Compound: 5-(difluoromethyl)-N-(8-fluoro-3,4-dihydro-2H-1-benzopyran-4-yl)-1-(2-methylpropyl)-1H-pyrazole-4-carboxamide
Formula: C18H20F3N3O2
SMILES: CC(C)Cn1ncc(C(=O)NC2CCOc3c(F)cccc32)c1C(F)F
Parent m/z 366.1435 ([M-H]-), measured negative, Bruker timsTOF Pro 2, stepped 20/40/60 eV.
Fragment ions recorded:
short [0-5%]:
106.067 117.027 133.028 133.077 151.056 153.083 216.095 241.029 244.033 298.136
medium [5-30%]:
111.025 136.020 138.011 138.036 173.090 298.099 326.130
tall [30-100%]:
338.111 366.142
